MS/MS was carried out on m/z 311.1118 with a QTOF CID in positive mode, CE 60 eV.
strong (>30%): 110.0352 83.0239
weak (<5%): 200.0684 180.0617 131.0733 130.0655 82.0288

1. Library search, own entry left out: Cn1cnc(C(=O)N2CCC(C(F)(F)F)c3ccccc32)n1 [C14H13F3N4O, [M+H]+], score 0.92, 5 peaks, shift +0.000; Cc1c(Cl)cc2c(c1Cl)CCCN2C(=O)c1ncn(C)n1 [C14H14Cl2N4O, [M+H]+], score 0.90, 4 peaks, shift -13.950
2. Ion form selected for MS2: [M+H]+
3. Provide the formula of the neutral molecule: C14H13F3N4O
4. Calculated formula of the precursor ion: C14H14F3N4O+
5. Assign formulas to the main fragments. 200.0684 C10H9F3N+, 110.0352 C4H4N3O+
6. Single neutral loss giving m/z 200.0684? C4H5N3O
7. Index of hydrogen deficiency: 9
8. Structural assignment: Cn1cnc(C(=O)N2CCCc3c2cccc3C(F)(F)F)n1
